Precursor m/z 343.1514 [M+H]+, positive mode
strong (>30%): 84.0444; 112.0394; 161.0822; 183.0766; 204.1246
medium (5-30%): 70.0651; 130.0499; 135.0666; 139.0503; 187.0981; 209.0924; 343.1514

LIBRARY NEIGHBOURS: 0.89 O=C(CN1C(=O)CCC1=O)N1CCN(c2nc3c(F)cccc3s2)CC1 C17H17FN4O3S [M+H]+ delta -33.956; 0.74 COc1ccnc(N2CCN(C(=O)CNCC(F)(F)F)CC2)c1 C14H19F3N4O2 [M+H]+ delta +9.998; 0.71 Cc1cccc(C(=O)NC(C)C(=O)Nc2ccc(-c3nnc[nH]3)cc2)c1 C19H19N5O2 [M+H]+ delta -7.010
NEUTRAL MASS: 342.1440
FORMULA: C16H18N6O3
DIAGNOSTIC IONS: 70.0651 = pyrrolinium (proline/pyrrolidine immonium)
SMILES: O=C(CN1C(=O)CCC1=O)N1CCN(c2ncnc3[nH]ccc23)CC1
INSTRUMENT: Orbitrap ID-X
COLLISION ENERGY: NCE 45%
